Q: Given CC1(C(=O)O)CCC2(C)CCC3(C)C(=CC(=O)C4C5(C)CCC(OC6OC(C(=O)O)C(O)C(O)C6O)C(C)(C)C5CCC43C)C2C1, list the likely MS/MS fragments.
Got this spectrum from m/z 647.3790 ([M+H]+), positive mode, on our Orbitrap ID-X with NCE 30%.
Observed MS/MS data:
Tall [above 30% of base peak]: 453.336
Medium [5-30%]: 407.330	435.325
Short [below 5%]: 149.132	177.163	217.158	357.242	471.347
